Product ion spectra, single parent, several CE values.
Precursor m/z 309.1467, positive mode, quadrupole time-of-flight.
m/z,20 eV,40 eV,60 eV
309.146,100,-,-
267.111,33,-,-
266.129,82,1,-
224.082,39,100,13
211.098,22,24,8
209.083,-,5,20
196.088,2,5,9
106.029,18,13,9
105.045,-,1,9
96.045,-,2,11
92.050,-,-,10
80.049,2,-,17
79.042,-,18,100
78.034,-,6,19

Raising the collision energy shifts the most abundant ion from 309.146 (C16H17N6O+) to 79.042 (C5H5N+).
Question: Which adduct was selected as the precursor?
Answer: [M+H]+
Question: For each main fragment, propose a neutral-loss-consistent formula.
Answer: 106.029 C6H4NO+, 92.050 C6H6N+, 79.042 C5H5N+, 78.034 C5H4N+
Question: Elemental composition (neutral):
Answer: C16H16N6O
Question: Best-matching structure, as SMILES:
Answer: CC(C)n1nnnc1-c1ccccc1NC(=O)c1ccncc1
